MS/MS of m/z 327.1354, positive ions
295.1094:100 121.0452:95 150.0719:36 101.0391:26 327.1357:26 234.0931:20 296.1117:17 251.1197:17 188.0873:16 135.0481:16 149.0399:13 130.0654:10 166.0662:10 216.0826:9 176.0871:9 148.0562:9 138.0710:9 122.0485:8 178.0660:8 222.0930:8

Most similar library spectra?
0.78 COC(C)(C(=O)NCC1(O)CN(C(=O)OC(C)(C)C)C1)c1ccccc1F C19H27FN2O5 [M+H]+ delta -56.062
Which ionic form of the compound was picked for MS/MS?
[M+H]+
Which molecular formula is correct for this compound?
C18H18N2O4
Mass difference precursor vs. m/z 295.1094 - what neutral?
CH4O
Candidate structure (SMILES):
Cc1ccn(CC(=O)N2CCc3ccccc3C2C(=O)O)c(=O)c1
MS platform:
Bruker timsTOF Pro 2
Collision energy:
20/40/60 eV combined
Collision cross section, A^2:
171.7
